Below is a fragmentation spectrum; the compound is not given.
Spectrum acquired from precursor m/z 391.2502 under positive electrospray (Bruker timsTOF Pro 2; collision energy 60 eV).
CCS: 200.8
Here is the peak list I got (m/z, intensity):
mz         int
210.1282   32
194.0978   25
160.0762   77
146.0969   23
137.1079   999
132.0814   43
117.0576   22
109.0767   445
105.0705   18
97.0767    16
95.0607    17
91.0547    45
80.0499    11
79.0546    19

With [M+H]+ as the ion type, we get M = 391.2502 - 1.0073 = 390.2429.
Searched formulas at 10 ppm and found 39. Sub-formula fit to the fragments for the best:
C21H31FN4O2 -0.5 ppm, 99%
C22H35N2O2P -1.8 ppm, 99%
C24H30N4O +2.5 ppm, 100%
C21H34N4OS -6.2 ppm, 99%
best_formula=C24H30N4O ppm_error=+2.5 rdbe=12
Interpretation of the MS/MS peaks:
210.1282 C15H16N+, loss of C9H15N3O
160.0762 C10H10NO+, loss of C14H21N3
137.1079 C8H13N2+, loss of C16H18N2O
132.0814 C9H10N+, loss of C15H21N3O
109.0767 C6H9N2+, loss of C18H22N2O
91.0547 C7H7+, loss of C17H24N4O; benzyl/tropylium
Note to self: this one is Cc1ccc(C)c(NC(=O)C(NCCCn2nc(C)cc2C)c2ccccc2)c1, C24H30N4O.
Isomers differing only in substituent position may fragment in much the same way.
